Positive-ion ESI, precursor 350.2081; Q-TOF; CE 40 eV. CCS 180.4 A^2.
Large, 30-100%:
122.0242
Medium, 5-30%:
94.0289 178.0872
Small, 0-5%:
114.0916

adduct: [M+H]+
fragments: 178.0872 C10H12NO2+, 122.0242 C6H4NO2+, 94.0289 C5H4NO+
formula: C18H27N3O4
rdbe: 7
groups: amide; methoxy; pyridine; pyrrolidine
smiles: O=C(NC)C1(COC)CCCN1C(=O)c1cccnc1OCC(C)C
